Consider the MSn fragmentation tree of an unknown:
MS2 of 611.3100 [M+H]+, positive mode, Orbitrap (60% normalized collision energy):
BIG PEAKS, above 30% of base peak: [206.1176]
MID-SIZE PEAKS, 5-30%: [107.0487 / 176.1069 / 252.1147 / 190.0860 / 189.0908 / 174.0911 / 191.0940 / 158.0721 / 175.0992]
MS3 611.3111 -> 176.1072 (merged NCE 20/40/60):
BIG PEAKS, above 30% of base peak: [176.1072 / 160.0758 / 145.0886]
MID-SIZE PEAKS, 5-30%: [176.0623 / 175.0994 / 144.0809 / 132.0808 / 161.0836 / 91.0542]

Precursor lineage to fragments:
C37H43N2O6+ -(C26H29NO5)-> C11H14NO+
FORMULA: C37H42N2O6
CLASS: Isoquinolines and derivatives / Benzylisoquinolines
SMILES: COc1cc2c(cc1OC)C(Cc1ccc(O)c(Oc3cc4c(cc3OC)CCN(C)C4Cc3ccc(O)cc3)c1)N(C)CC2
NAME: Liensinine
MAIN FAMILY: Nelumbonaceae
